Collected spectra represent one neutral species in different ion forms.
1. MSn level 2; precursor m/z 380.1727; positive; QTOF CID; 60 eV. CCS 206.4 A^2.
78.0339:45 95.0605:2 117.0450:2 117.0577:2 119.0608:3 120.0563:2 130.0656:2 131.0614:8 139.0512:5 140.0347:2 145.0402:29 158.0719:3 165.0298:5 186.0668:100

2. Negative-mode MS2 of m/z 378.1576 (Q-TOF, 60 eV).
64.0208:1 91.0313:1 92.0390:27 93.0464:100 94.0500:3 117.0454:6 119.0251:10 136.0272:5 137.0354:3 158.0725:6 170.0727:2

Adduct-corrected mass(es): 379.1654 from 380.1727 as [M+H]+, 379.1649 from 378.1576 as [M-H]-.
- Formula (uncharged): C20H21N5O3
- Exercise: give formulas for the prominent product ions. from the [M-H]- precursor, 158.0725 C9H8N3-; 119.0251 C6H3N2O-; 93.0464 C5H5N2-; 92.0390 C5H4N2-
- Which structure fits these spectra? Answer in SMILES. Cc1c(C(=O)Nc2cncc(C(=O)OC(C)(C)C)c2)cnn1-c1ccccn1
